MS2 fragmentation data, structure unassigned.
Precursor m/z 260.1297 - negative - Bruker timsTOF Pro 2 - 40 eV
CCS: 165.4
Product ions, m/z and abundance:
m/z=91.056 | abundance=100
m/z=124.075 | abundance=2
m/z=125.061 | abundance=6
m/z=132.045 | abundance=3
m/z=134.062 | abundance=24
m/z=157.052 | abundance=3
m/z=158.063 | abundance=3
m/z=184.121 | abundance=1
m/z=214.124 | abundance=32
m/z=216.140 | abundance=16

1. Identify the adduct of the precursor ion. [M-H]-
2. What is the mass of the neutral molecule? 261.1365
3. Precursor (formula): C15H18NO3-
4. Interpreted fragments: 216.140 C14H18NO-; 214.124 C14H16NO-; 134.062 C8H8NO-; 132.045 C8H6NO-; 125.061 C7H9O2-; 91.056 C7H7-
5. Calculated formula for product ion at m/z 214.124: C14H16NO-
6. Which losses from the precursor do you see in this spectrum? CO2 (carbon dioxide) to 216.140, CH2O2 (formic acid (or H2O + CO)) to 214.124
7. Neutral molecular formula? C15H19NO3
8. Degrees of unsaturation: 7
9. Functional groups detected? carboxylic acid; amide; benzene ring
10. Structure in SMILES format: Cc1ccccc1C(=O)NC1(C(=O)O)CCCCC1
